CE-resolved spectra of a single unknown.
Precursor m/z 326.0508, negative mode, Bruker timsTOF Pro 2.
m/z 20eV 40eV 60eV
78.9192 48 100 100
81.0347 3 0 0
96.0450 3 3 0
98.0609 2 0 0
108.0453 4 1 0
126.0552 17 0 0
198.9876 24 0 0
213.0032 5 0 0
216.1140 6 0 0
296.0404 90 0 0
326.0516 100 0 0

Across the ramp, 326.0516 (C13H17BrN3O2-) is the base peak at the low end and 78.9192 (Br-) at the high end.
1. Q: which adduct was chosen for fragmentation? [M-H]-
2. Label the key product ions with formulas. 296.0404 C12H15BrN3O-; 198.9876 C7H8BrN2-; 126.0552 C6H8NO2-; 78.9192 Br-
3. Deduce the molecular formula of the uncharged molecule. C13H18BrN3O2
4. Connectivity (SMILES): n1c(C(C)C)ncc(Br)c1C(=O)NC1(CCO)CC1
